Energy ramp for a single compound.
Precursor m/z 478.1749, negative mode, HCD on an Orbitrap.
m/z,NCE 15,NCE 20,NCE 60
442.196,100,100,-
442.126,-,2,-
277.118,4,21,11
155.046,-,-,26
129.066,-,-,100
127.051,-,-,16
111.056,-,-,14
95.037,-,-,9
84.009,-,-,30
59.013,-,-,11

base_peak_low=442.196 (C23H28N3O6-); base_peak_high=129.066 (C5H9N2O2-)
Q: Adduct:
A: [M+Cl]-
Q: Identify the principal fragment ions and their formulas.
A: 442.196 C23H28N3O6-; 155.046 C6H7N2O3-; 129.066 C5H9N2O2-; 127.051 C5H7N2O2-; 111.056 C5H7N2O-; 84.009 C3H2NO2-; 59.013 C2H3O2-
Q: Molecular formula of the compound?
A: C23H29N3O6
Q: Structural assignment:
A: Cc1cc(C(C(=O)N2CC(O)CC2C(=O)NC(CC(=O)O)c2ccccc2)C(C)C)on1
Q: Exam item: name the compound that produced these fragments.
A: VHL Ligand 8
